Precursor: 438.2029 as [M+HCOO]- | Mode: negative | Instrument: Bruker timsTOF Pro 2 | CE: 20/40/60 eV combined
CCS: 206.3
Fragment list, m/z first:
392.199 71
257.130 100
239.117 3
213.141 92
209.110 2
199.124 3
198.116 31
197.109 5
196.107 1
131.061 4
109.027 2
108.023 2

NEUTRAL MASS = 393.2052
CANDIDATE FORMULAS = C23H27N3O3 (-1.4 ppm), C16H27N9OS (-3.1 ppm), C17H29F2N3O5 (-7.2 ppm); 62 CHNOPSFCl formulas within 10 ppm
FORMULA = C23H27N3O3
PRECURSOR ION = C24H28N3O5-
FRAGMENTS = 392.199 C23H26N3O3-; 257.130 C15H17N2O2-; 213.141 C14H17N2-
RDBE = 12
SMILES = O=C(Cn1c(C2CCCCC2)nc2ccccc21)N1CCOCC1c1ccco1
